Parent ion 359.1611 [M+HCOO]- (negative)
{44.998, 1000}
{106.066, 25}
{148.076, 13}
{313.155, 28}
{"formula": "C18H22N2O3", "smiles": "c1(OC)ccccc1C(CNC(=O)Nc1cccc(C)c1)OC", "instrument": "Orbitrap ID-X", "collision_energy": "NCE 20%"}
